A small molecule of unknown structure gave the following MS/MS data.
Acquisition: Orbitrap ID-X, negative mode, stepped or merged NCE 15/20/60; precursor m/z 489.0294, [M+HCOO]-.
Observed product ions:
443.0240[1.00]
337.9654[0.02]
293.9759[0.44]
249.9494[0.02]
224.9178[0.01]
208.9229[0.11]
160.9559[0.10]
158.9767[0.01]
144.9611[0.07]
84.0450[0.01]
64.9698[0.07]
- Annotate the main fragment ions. 443.0240 C18H17Cl2N2O5S-; 293.9759 C10H10Cl2NO3S-; 208.9229 C6H3Cl2O2S-
- Assign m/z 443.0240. C18H17Cl2N2O5S-
- MolecularFormula: C18H18Cl2N2O5S
- Molecular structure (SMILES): COc1ccc(NC(=O)c2cc(S(=O)(=O)N3CCOCC3)c(Cl)cc2Cl)cc1
